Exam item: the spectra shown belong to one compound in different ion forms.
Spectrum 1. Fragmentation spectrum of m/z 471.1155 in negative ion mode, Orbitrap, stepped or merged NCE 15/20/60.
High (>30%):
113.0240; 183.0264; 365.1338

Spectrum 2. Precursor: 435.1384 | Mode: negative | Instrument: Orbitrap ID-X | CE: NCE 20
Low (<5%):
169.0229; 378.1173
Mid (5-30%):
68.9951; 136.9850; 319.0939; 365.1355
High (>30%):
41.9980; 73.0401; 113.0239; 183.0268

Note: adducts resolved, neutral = 436.1461 from 471.1155 as [M+Cl]-; 436.1457 from 435.1384 as [M-H]-.
Anyone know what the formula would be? C18H23F3N2O7
Interpreted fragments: from the [M-H]- precursor, 365.1355 C17H21N2O7-, 136.9850 C4F3O2-, 113.0239 C5H5O3-, 73.0401 C2H5N2O-, 41.9980 CNO-
Structure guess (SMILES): CCOC(=O)C1C(c2cc(OC)c(OC)c(OC)c2)NC(=O)N(C)C1(O)C(F)(F)F
